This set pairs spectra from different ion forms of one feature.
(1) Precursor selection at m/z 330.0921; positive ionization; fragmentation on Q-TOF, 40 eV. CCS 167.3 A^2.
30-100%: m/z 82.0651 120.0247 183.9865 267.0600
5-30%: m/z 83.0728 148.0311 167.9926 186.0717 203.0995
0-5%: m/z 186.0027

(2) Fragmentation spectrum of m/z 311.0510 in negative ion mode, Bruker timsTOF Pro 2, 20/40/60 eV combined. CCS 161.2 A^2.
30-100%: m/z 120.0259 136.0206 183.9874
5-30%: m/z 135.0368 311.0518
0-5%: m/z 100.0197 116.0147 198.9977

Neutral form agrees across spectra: 312.0583 from 330.0921 as [M+NH4]+; 312.0583 from 311.0510 as [M-H]-.
{"formula": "C13H13FN2O4S", "fragments": "from the [M+NH4]+ precursor, 267.0600 C12H12FN2O2S+; 183.9865 C7H3FNO2S+; 120.0247 C7H3FN+; 83.0728 C5H9N+; 82.0651 C5H8N+", "smiles": "CC1(C(=O)O)CCCN1S(=O)(=O)c1cccc(F)c1C#N"}
